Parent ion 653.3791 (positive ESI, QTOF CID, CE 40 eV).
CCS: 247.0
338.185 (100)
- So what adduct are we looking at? [2M+Na]+
- What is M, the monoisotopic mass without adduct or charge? 315.1947
- Formula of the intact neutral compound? C18H25N3O2
- Best-matching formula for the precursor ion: C36H50N6NaO4+
- RDBE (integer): 8
